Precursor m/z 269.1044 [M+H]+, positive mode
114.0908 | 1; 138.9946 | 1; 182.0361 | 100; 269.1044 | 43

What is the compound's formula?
C13H17ClN2O2
Give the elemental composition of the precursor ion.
C13H18ClN2O2+
Assign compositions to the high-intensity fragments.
182.0361 C9H9ClNO+
What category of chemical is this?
Benzoic acids and derivatives
Best-matching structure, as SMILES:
O=C(NCCN1CCOCC1)c1ccc(Cl)cc1
Compound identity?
moclobemide
Which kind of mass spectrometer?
Orbitrap ID-X
CE:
NCE 20
